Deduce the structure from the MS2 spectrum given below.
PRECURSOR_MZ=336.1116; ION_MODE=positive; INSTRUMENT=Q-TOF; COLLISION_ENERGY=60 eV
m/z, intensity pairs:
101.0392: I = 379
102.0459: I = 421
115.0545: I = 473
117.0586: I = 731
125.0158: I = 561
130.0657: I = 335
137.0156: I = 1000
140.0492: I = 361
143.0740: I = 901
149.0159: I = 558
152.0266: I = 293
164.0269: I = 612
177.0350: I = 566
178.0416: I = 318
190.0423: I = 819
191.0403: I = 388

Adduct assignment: [M+H]+
Molecular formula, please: C16H18ClN3O3
Proposed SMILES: COCc1nc(O)cc(N2CCOC(c3ccc(Cl)cc3)C2)n1
